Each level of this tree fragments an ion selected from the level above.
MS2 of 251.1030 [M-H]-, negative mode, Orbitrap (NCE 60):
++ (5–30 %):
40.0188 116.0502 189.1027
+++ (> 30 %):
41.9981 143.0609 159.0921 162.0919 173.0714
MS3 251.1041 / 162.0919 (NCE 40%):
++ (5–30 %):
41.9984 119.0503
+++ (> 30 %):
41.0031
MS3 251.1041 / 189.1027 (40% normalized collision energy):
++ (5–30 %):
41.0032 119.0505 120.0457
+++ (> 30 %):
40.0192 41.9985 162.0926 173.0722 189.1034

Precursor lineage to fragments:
C12H15N2O4-, minus C2H3NO3 gives C10H12NO-
C12H15N2O4-, minus CH2O3 gives C11H13N2O-
Molecular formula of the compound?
C12H16N2O4
Putative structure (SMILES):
CN(C)c1cccc(C(=O)NC(CO)C(=O)O)c1
